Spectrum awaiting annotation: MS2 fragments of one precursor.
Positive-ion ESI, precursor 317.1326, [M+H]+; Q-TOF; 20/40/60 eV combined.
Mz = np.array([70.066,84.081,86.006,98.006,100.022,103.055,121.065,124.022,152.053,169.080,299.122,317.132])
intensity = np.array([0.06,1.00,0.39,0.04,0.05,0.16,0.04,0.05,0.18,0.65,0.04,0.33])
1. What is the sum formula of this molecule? C17H20N2O2S
2. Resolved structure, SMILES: N1(C(=O)C(O)Cc2ccccc2)CCCCC1c1nccs1
